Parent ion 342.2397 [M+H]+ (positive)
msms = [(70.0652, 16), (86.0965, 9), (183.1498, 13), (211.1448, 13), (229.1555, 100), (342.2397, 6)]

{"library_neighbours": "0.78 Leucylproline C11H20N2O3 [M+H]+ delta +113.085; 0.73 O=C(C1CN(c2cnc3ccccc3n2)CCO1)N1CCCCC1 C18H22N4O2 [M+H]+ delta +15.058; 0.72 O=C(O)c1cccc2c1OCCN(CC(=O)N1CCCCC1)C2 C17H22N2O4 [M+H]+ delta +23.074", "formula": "C17H31N3O4", "precursor_ion": "C17H32N3O4+", "fragments": "229.1555 C11H21N2O3+; 211.1448 C11H19N2O2+; 70.0652 C4H8N+", "diagnostic_ions": "86.0965 = leucine/isoleucine immonium; 70.0652 = pyrrolinium (proline/pyrrolidine immonium)", "smiles": "CCC(C)C(N)C(=O)N1CCCC1C(=O)NC(C(=O)O)C(C)CC", "name": "diprotin A", "instrument": "Orbitrap ID-X", "collision_energy": "20% (normalized)"}
